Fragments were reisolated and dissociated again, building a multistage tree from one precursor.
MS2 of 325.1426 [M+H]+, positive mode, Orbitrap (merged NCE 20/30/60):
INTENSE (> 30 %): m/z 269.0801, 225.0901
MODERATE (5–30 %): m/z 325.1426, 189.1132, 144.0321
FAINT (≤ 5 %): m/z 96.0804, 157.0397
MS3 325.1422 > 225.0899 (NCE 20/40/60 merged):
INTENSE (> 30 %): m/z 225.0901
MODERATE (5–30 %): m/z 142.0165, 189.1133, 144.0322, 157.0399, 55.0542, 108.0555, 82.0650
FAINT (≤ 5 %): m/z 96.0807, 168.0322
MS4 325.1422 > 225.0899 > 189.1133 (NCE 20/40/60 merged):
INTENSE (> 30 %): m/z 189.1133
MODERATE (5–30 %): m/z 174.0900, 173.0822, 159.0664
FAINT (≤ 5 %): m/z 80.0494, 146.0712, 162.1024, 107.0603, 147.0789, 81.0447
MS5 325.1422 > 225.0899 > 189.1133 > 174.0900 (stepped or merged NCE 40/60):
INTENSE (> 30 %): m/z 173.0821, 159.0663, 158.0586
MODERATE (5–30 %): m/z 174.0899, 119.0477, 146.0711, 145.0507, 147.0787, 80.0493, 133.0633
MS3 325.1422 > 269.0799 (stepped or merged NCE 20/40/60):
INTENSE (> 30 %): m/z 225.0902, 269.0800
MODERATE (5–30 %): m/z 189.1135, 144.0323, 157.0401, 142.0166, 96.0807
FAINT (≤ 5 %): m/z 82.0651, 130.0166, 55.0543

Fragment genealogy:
C15H22ClN4O2+ -(C5H8O2)-> C10H14ClN4+ -(ClH)-> C10H13N4+ -(CH3)-> C9H10N4+
C15H22ClN4O2+ -(C4H8)-> C11H14ClN4O2+
1. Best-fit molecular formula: C15H21ClN4O2
2. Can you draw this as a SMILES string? O(C(=O)N1C2CCC1CN(c1ccnc(Cl)n1)C2)C(C)(C)C
